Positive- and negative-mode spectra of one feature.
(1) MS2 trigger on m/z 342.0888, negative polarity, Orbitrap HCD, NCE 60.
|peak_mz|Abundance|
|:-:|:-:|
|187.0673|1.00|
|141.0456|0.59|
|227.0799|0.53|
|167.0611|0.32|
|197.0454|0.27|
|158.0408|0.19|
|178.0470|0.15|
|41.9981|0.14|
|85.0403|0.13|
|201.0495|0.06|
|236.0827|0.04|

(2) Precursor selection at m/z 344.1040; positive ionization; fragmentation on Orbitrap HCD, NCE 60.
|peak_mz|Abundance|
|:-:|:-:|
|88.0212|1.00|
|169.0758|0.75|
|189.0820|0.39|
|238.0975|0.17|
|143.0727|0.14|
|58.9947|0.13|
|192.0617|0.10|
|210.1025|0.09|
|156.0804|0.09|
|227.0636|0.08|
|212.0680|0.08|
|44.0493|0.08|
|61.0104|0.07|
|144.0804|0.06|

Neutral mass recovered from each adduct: 343.0961 from 342.0888 as [M-H]-; 343.0967 from 344.1040 as [M+H]+.
1. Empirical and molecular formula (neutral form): C15H16F3N3OS
2. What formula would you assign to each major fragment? from the [M+H]+ precursor, 189.0820 C11H10FN2+; 169.0758 C11H9N2+; 143.0727 C10H9N+; 88.0212 C3H6NS+; 58.9947 C2H3S+
3. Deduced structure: O=C(NCCc1c(C(F)(F)F)[nH]c2ccccc12)C1CSCN1
